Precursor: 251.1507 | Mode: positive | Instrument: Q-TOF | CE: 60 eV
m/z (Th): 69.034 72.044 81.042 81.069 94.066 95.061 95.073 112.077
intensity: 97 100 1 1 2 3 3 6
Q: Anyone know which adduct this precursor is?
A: [M+H]+
Q: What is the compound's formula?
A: C12H18N4O2
Q: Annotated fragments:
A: 112.077 C6H10NO+; 95.061 C5H7N2+; 72.044 C3H6NO+; 69.034 C4H5O+
Q: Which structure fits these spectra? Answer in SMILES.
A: CC1CC(=O)NC(C(=O)NCCn2cccn2)C1
